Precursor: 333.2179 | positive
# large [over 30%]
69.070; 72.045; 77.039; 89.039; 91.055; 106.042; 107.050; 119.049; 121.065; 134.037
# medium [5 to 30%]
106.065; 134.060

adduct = [M+H]+
neutral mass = 332.2100
candidate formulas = C19H28N2O3 (+1.9 ppm), C13H29N6O2P (+5.0 ppm), C14H28F4N2O2 (+5.8 ppm), C19H31ClF2 (+7.2 ppm); 19 CHNOPSFCl formulas within 10 ppm
formula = C19H28N2O3
fragments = 119.049 C8H7O+, 107.050 C7H7O+, 91.055 C7H7+, 89.039 C7H5+, 72.045 C3H6NO+
diagnostic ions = 107.050 = hydroxybenzyl, 91.055 = benzyl/tropylium, 77.039 = phenyl
smiles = CN(C(=O)COc1ccc(CC(N)=O)cc1)C1CCCCCCC1
name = 2-[4-(carbamoylmethyl)phenoxy]-N-cyclooctyl-N-methylacetamide
instrument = Bruker timsTOF Pro 2
collision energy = 60 eV
ccs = 190.5
